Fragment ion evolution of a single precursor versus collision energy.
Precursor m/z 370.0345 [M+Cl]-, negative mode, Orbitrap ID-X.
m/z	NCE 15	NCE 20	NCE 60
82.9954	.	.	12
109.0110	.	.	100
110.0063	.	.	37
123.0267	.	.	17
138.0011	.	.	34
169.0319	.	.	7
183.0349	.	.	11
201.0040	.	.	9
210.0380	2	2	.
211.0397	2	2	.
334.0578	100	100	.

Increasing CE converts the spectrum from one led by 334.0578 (C16H16NO3S2-) to one led by 109.0110 (C6H5S-).
Write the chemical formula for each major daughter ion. 334.0578 C16H16NO3S2-, 183.0349 C8H9NO2S-, 138.0011 C6H4NOS-, 123.0267 C7H7S-, 110.0063 C5H4NS-, 109.0110 C6H5S-
Formula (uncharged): C16H17NO3S2
Report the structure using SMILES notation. CCOC(=O)c1sc(NC(=O)CSc2ccccc2)cc1C
